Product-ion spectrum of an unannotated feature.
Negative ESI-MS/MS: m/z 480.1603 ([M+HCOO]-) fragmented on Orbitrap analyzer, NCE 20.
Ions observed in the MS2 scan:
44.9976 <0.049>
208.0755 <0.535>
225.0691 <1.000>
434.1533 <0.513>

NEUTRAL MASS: 435.1617
PRECURSOR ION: C25H26N3O5S-
FRAGMENTS: 434.1533 C24H24N3O3S-
NEUTRAL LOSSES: CH2O2 (formic acid from the adduct) to 434.1533
FORMULA: C24H25N3O3S
RDBE: 14
GROUPS: aniline nitrogen, sulfonamide, urea, benzene ring
SMILES: Cc1ccc(N2CCCS2(=O)=O)cc1NC(=O)NC(c1ccccc1)c1ccccc1
